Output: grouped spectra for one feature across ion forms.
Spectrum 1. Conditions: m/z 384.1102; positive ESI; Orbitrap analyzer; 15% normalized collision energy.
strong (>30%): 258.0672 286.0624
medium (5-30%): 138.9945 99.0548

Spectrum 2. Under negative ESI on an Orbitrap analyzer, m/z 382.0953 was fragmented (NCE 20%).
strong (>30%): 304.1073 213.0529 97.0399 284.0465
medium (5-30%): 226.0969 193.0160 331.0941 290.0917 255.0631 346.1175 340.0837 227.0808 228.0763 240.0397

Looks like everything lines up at 383.1029 from 384.1102 as [M+H]+, 383.1026 from 382.0953 as [M-H]- neutral.
Q: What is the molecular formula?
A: C20H18ClN3O3
Q: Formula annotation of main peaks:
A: from the [M+H]+ precursor, 286.0624 C16H13ClNO2+; 258.0672 C15H13ClNO+; 138.9945 C7H4ClO+; 99.0548 C4H7N2O+
Q: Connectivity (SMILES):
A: Cc1cc(NC(=O)C(Cc2ccccc2)NC(=O)c2ccccc2Cl)no1
